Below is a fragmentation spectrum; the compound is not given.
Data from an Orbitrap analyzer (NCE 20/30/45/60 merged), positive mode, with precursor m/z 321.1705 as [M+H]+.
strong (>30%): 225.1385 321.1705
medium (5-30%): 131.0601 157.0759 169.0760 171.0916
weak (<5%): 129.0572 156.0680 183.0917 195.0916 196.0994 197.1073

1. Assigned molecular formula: C19H20N4O
2. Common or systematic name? 4-{4-[(pyrazin-2-yloxy)methyl]piperidin-1-yl}quinoline
3. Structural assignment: c1ccc2c(N3CCC(COc4cnccn4)CC3)ccnc2c1
